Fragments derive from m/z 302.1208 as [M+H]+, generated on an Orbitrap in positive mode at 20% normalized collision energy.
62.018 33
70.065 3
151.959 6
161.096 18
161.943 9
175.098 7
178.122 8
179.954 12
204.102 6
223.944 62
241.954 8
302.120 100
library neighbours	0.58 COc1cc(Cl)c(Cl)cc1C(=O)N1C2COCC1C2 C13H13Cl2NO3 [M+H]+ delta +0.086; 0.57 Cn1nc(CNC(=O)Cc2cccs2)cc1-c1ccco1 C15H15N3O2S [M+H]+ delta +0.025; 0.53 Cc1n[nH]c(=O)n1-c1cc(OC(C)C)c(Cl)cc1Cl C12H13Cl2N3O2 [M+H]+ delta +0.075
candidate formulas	C17H19NO2S (-0.4 ppm), C10H19N7S2 (-2.7 ppm), C11H25Cl2N3S (-3.7 ppm), C12H19F4NOS (+3.9 ppm), C10H22ClFN3O2P (+4.3 ppm); 18 CHNOPSFCl formulas within 5 ppm
formula	C17H19NO2S
fragments	204.102 C12H14NO2+, 178.122 C11H16NO+, 161.096 C11H13O+
smiles	COc1ccc(C2CCN(C(=O)Cc3cccs3)C2)cc1
